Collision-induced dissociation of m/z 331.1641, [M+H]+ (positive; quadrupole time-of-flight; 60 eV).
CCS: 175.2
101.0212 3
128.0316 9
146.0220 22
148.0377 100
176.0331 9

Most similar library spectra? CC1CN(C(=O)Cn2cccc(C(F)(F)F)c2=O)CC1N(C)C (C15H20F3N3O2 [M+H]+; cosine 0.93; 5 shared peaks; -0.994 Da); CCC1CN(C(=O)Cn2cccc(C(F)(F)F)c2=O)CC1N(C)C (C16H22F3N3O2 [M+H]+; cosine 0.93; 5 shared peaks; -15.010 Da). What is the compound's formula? C16H21F3N2O2. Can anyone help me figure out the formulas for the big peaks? 176.0331 C7H5F3NO+, 148.0377 C6H5F3N+, 146.0220 C6H3F3N+. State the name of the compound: N-methyl-N-(4-methylcyclohexyl)-2-[2-oxo-5-(trifluoromethyl)-1,2-dihydropyridin-1-yl]acetamide. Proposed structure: CN(C(=O)Cn1cc(C(F)(F)F)ccc1=O)C1CCC(C)CC1.
